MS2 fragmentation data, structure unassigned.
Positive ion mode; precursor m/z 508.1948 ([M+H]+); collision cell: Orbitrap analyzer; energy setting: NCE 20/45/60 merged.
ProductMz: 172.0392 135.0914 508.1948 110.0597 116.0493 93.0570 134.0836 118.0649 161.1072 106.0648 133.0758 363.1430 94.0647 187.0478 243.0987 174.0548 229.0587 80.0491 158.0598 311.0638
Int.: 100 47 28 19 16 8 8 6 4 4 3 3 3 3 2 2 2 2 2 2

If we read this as [M+H]+, the neutral should be 508.1948 - 1.0073 = 507.1875 Da.
Accurate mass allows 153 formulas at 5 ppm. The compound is C27H24F3N5O2 (-1.4 ppm, 17 rings plus double bonds).
Sub-formulas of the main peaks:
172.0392 C10H6NO2+, loss of C17H19F3N4
161.1072 C10H13N2+, loss of C17H12F3N3O2
135.0914 C8H11N2+, loss of C19H14F3N3O2
118.0649 C8H8N+, loss of C19H17F3N4O2
116.0493 C8H6N+, loss of C19H19F3N4O2
Portions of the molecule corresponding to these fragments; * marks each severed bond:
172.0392 *C(=O)c1ccc(-c2ccncc2)o1
161.1072 *CCN(CC*)Cc1ccccn1
Chemical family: Benzenoids > Benzene and substituted derivatives > Anilides
Spectrum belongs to SPHINX31 (C27H24F3N5O2); structure given as O=C(Nc1cc(C(F)(F)F)ccc1N1CCN(Cc2ccccn2)CC1)c1ccc(-c2ccncc2)o1.
